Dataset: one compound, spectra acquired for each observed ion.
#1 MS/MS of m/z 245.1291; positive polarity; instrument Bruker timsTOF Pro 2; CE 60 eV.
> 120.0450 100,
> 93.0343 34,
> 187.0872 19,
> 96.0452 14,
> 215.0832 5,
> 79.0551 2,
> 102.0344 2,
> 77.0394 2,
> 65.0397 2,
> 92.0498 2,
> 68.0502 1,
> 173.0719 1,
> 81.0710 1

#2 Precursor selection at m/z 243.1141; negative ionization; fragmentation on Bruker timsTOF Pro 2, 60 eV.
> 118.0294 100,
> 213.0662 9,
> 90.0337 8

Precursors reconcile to 244.1218 from 245.1291 as [M+H]+, 244.1214 from 243.1141 as [M-H]-.
1. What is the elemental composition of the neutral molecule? C14H16N2O2
2. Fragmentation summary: from the [M+H]+ precursor, 215.0832 C12H11N2O2+, 187.0872 C11H11N2O+, 120.0450 C7H6NO+, 93.0343 C6H5O+
3. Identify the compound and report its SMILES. CCC(C)c1cc(=O)[nH]c(-c2cccc(O)c2)n1
